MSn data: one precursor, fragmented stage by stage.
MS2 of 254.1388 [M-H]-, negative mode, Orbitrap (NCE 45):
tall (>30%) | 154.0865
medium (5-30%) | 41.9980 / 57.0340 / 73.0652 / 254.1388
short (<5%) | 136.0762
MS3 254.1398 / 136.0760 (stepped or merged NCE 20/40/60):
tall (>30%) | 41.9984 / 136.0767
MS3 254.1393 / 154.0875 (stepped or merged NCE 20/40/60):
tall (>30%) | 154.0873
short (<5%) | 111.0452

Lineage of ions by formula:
C13H20NO4-, minus C5H10O3 gives C8H10NO-
C13H20NO4-, minus C5H8O2 gives C8H12NO2-
Formula: C13H21NO4
Smiles: CC(C)(C)OC(=O)N1CC2CCCC2(C(=O)O)C1
